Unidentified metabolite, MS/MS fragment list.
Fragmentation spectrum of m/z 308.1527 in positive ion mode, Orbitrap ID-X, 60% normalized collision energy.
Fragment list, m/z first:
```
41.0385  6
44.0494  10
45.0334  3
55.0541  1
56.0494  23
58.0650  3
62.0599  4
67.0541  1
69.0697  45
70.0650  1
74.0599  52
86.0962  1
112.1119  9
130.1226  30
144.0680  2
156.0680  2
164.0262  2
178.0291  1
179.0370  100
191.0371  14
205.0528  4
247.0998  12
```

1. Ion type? [M+H]+
2. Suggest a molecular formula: C16H22ClN3O
3. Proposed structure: CC(CCCNCCO)Nc1ccnc2cc(Cl)ccc12
4. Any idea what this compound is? Cletoquine
